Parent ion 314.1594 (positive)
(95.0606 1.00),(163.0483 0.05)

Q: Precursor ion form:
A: [M+H]+
Q: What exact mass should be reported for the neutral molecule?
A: 313.1514
Q: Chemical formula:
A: C14H18F3N5
Q: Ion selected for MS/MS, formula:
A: C14H19F3N5+
Q: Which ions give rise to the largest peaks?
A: 163.0483 C6H6F3N2+, 95.0606 C5H7N2+
Q: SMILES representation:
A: Cn1cc(CN(Cc2nccn2CC(F)(F)F)C2CC2)cn1
Q: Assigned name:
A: N-[(1-methyl-1H-pyrazol-4-yl)methyl]-N-{[1-(2,2,2-trifluoroethyl)-1H-imidazol-2-yl]methyl}cyclopropanamine
Q: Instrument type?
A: Bruker timsTOF Pro 2
Q: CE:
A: 40 eV
Q: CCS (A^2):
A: 167.2
